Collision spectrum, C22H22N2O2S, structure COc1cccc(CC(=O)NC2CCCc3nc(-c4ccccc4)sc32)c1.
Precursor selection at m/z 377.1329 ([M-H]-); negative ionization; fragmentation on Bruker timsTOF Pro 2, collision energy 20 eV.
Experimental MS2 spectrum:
DOMINANT (>30%):
377.1341 [C22H21N2O2S-] 121.0666 [C8H9O-]
INTERMEDIATE (5-30%):
255.0581 [C14H11N2OS-] 227.0644 [C13H11N2S-]
Collision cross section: 193.7
